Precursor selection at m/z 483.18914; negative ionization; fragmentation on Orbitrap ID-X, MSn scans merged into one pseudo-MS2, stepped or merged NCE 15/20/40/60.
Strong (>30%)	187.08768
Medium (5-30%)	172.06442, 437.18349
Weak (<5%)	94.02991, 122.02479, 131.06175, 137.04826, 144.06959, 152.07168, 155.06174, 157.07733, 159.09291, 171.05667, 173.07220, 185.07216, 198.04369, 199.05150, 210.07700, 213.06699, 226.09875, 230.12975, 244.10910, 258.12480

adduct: [M+HCOO]-
formula: C23H26N4O5
fragments: 437.18349 C23H25N4O5-; 187.08768 C11H11N2O-; 172.06442 C10H8N2O-
neutral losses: CH2O2 (formic acid from the adduct) to 437.18349
smiles: CCNC(=O)CCc1nc2ccccc2n(CC(=O)Nc2cc(OC)cc(OC)c2)c1=O
name: 3-(4-{[(3,5-DIMETHOXYPHENYL)CARBAMOYL]METHYL}-3-OXO-3,4-DIHYDROQUINOXALIN-2-YL)-N-ETHYLPROPANAMIDE
